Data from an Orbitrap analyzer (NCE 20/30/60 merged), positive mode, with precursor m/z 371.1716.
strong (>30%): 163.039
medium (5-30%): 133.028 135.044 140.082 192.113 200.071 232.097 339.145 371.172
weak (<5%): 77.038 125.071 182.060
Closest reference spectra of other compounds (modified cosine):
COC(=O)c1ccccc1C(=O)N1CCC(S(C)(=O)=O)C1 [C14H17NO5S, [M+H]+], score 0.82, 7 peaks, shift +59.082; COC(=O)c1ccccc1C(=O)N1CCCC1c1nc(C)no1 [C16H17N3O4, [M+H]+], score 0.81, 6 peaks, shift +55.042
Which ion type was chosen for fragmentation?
[M+H]+
Formula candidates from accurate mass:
C19H22N4O4 (+0.6 ppm), C17H30ClF2O2P (+0.9 ppm), C11H23F5N4O4 (+1.0 ppm), C14H23ClN8O2 (+2.9 ppm), C14H22F4N4O3 (+4.1 ppm); 39 CHNOPSFCl formulas within 5 ppm
State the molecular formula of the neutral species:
C19H22N4O4
Annotate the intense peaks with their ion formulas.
200.071 C12H10NO2+; 163.039 C9H7O3+; 140.082 C6H10N3O+
Assign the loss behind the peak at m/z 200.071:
C7H13N3O2
Marker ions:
77.038 = phenyl
Propose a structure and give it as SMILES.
COC(=O)c1ccccc1C(=O)N1CCC(Oc2ccc(N(C)C)nn2)C1
